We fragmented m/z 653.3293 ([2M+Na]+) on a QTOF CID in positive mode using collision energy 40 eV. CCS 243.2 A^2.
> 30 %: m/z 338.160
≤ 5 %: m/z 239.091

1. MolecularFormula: C16H21N5O2
2. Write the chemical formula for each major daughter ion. 338.160 C16H21N5NaO2+
3. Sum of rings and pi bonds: 9
4. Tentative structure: Cc1cc(C#N)nc(N2CCCC(O)(C(=O)N3CCCC3)C2)n1
5. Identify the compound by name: 2-[3-hydroxy-3-(pyrrolidine-1-carbonyl)piperidin-1-yl]-6-methylpyrimidine-4-carbonitrile
